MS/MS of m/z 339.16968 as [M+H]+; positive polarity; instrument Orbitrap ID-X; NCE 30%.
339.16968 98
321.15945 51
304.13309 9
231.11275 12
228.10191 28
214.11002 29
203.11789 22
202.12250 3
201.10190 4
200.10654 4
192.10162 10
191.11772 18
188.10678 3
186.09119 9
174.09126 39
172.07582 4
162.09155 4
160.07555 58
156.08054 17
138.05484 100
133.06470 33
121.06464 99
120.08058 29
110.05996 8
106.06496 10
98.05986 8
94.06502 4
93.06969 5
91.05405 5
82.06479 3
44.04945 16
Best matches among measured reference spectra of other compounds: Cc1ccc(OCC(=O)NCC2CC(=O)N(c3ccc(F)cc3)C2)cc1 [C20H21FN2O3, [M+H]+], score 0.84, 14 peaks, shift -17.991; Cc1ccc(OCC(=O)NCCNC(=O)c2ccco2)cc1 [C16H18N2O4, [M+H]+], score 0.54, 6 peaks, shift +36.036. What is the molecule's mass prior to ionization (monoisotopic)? 338.1630. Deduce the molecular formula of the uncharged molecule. C20H22N2O3. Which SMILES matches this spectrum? Cc1ccccc1OCC(=O)NCC1CC(=O)N(c2ccccc2)C1.
